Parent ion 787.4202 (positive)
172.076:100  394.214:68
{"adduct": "[2M+H]+", "formula": "C23H27N3O3", "rdbe": "12", "smiles": "CCn1cc(C(=O)N2CCC(NC(=O)c3cc(C)oc3C)CC2)c2ccccc21", "instrument": "Bruker timsTOF Pro 2", "collision_energy": "20/40/60 eV combined", "ccs": "290.2"}
